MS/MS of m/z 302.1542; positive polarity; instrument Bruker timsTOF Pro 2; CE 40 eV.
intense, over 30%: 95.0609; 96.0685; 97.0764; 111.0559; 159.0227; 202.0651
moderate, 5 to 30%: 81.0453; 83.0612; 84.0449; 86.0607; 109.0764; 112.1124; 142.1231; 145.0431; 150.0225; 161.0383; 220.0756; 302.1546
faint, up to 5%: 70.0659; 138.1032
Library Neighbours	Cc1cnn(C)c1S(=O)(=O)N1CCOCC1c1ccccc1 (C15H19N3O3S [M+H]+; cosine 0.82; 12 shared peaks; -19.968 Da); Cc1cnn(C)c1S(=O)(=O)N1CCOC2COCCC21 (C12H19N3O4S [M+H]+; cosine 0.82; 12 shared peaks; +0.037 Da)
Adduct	[M+H]+
Neutral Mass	301.1460
Candidate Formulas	C13H23N3O3S (+3.0 ppm), C11H25FNO5P (+4.9 ppm), C11H20FN7S (-5.2 ppm); 27 CHNOPSFCl formulas within 10 ppm
Formula	C13H23N3O3S
Fragments	202.0651 C7H12N3O2S+; 97.0764 C5H9N2+; 96.0685 C5H8N2+; 95.0609 C5H7N2+; 86.0607 C4H8NO+
Smiles	C1(CC(C)C)COCCN1S(=O)(=O)c1c(C)cnn1C
